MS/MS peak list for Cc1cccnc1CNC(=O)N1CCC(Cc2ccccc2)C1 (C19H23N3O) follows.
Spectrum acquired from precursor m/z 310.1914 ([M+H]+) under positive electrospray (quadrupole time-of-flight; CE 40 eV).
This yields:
77.039 (3) <C6H5+>
79.055 (4) <C6H7+>
91.054 (7) <C7H7+>
106.066 (100) <C7H8N+>
117.070 (4) <C9H9+>
145.101 (6) <C11H13+>
149.071 (56) <C8H9N2O+>
162.128 (18) <C11H16N+>
